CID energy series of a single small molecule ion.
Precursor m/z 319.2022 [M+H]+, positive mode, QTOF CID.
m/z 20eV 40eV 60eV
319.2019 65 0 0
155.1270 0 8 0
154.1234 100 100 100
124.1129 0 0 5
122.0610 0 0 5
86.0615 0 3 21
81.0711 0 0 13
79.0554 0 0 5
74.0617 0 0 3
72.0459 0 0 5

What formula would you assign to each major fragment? 154.1234 C9H16NO+, 86.0615 C4H8NO+, 81.0711 C6H9+. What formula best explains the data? C18H26N2O3. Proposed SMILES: COc1ccc(NC(=O)CCN2CCOC3CCCCC32)cc1. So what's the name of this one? N-(4-methoxyphenyl)-3-(octahydro-2H-1,4-benzoxazin-4-yl)propanamide.
